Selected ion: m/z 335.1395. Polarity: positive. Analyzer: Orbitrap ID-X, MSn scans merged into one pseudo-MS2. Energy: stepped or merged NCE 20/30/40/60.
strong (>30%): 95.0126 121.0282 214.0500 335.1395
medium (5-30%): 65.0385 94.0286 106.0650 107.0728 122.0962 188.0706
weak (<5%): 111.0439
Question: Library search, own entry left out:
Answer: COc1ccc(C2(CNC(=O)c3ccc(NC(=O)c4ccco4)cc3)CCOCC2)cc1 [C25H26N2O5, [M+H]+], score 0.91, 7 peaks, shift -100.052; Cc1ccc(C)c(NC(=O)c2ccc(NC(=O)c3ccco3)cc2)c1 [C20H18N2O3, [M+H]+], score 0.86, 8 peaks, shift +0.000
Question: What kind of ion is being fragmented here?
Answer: [M+H]+
Question: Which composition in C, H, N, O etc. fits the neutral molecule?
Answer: C20H18N2O3
Question: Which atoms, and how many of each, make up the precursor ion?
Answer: C20H19N2O3+
Question: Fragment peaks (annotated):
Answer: 214.0500 C12H8NO3+, 188.0706 C11H10NO2+, 122.0962 C8H12N+, 107.0728 C7H9N+, 95.0126 C5H3O2+
Question: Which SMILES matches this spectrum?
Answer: Cc1cc(C)cc(NC(=O)c2ccc(NC(=O)c3ccco3)cc2)c1
Question: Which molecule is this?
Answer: N-{4-[(3,5-dimethylanilino)carbonyl]phenyl}-2-furamide
